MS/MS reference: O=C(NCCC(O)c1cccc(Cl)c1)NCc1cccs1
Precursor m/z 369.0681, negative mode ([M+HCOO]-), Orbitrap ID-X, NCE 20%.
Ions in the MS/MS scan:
41.998 3 CNO-
44.014 3 CH2NO-
44.998 100
184.053 17 C9H11ClNO-
210.032 9 C10H9ClNO2-
323.062 48 C15H16ClN2O2S-
